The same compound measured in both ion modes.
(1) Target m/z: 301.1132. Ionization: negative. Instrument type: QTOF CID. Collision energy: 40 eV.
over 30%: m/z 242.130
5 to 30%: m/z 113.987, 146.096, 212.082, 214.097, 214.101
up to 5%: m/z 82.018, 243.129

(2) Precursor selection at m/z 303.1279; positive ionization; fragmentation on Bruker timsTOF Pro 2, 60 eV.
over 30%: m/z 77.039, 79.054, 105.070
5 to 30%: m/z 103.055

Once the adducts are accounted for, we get 302.1205 from 301.1132 as [M-H]-; 302.1206 from 303.1279 as [M+H]+.
Top-ranked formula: C15H18N4OS. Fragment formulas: from the [M-H]- precursor, 146.096 C10H12N-. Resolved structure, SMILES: Cc1ccc(CN(CC(=O)Nc2nncs2)C2CC2)cc1. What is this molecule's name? 2-{cyclopropyl[(4-methylphenyl)methyl]amino}-N-(1,3,4-thiadiazol-2-yl)acetamide.
